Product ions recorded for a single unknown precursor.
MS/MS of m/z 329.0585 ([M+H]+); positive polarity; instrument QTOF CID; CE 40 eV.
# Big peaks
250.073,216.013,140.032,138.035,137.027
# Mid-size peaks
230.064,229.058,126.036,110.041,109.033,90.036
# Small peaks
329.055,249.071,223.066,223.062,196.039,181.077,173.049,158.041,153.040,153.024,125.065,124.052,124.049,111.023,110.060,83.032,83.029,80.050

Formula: C11H12F4N2O3S
Smiles: CN(CC(F)(F)F)C(=O)c1ccc(F)c(NS(C)(=O)=O)c1
